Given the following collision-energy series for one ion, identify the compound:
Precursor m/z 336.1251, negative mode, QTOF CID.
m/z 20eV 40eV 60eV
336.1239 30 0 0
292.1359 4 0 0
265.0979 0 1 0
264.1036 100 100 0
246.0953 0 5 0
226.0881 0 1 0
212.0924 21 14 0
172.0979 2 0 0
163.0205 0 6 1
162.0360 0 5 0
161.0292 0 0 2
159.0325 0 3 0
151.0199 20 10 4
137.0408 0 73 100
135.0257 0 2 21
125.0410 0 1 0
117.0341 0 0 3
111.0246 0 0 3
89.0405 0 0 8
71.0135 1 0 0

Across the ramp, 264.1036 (C14H15FNO3-) is the base peak at the low end and 137.0408 (C8H6FO-) at the high end.
{"adduct": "[M-H]-", "fragments": "264.1036 C14H15FNO3-; 212.0924 C10H14NO4-; 151.0199 C8H4FO2-; 137.0408 C8H6FO-; 135.0257 C8H4FO-", "formula": "C17H20FNO5", "smiles": "O=C(O)CCN(CC1CCCO1)C(=O)C1Cc2cccc(F)c2O1", "name": "3-[1-(7-fluoro-2,3-dihydro-1-benzofuran-2-yl)-N-[(oxolan-2-yl)methyl]formamido]propanoic acid"}
